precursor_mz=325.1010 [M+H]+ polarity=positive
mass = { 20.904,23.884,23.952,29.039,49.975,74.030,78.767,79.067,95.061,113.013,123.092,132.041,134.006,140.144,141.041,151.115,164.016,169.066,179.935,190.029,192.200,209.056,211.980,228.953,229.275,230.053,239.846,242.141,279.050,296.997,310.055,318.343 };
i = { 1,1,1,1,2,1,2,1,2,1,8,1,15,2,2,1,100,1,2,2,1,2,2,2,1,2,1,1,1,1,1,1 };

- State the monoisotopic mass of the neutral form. 324.0932
- Candidate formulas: C12H21ClF4OS (-0.2 ppm), C18H16N2O2S (+1.5 ppm), C10H12N8O5 (+2.0 ppm), C9H16F4N2O6 (-2.2 ppm); 73 CHNOPSFCl formulas within 10 ppm
- What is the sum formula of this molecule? C18H16N2O2S
- What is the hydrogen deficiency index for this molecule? 12
- Give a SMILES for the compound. O=C(Cn1ccc2ccsc2c1=O)N1CCCc2ccccc21
- MS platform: Bruker timsTOF Pro 2
- Collision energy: 40 eV
- Collision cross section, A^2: 243.4
